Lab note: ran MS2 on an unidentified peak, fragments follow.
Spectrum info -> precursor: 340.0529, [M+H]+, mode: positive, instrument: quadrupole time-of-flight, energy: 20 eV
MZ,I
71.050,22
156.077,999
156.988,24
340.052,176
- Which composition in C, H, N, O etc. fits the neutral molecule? C14H14ClN3O3S
- Top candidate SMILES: O=C(CSc1ccccc1Cl)Nc1nnc(C2CCCO2)o1
